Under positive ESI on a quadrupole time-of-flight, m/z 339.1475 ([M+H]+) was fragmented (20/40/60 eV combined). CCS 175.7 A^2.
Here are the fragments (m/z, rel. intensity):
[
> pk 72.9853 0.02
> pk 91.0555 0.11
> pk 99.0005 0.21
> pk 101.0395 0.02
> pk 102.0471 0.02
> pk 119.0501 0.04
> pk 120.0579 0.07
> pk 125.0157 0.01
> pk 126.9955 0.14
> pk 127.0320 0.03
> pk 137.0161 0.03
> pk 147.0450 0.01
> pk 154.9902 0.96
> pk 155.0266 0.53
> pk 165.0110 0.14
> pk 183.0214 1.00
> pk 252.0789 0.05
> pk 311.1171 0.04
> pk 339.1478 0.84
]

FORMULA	C17H23ClN2O3
SMILES	CCOc1cc(Cl)ccc1C(=O)N1CCC(N2CCOCC2)C1
